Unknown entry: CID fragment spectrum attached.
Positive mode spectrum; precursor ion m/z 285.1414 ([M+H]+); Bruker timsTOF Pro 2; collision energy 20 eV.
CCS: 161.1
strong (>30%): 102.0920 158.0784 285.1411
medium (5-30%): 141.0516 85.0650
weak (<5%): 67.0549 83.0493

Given [M+H]+, one obtains M = 285.1414 - 1.0073 = 284.1341 Da.
Of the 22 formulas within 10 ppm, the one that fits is C14H18F2N2O2 (+1.7 ppm, RDBE 6).
Going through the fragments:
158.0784 C8H10F2N+, loss of C6H9NO2
141.0516 C8H7F2+, loss of C6H12N2O2
102.0920 C5H12NO+, loss of C9H7F2NO
85.0650 C5H9O+, loss of C9H10F2N2O
67.0549 C5H7+, loss of C9H12F2N2O2
Fragment-to-structure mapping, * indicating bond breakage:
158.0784 *NCCc1cc(F)ccc1F
141.0516 *CCc1cc(F)ccc1F
102.0920 *NCC1CCOC1
85.0650 *CC1CCOC1
These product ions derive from O=C(NCCc1cc(F)ccc1F)NCC1CCOC1, molecular formula C14H18F2N2O2.
FYI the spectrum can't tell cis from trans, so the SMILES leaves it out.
